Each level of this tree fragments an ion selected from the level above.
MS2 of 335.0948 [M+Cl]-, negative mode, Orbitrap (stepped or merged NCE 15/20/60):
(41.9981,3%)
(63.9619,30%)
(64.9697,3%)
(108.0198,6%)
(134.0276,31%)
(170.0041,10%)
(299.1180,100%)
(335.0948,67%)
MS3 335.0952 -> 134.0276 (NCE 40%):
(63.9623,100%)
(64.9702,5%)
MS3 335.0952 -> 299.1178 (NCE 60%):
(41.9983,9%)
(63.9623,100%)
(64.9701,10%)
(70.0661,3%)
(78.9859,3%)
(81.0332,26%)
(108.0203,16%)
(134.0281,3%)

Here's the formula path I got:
C12H20ClN4O3S- -(C8H12ClN3O)-> C4H8NO2S-
C12H20ClN4O3S- -(ClH)-> C12H19N4O3S-
Q: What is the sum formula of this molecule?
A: C12H20N4O3S
Q: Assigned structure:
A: CC(C)(C)n1cc(NC(=O)N2CCS(=O)(=O)CC2)cn1
